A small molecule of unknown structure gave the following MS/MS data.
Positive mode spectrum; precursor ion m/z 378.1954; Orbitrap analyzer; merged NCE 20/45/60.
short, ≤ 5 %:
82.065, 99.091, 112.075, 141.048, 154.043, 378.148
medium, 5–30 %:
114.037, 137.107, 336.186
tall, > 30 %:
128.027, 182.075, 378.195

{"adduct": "[M+H]+", "formula": "C18H27N5O2S", "groups": "amide; tertiary amine; piperidine; piperazine; alkyne", "smiles": "CC(=O)N1CCN(CC#CCOC2CCN(c3nc(C)ns3)CC2)CC1"}
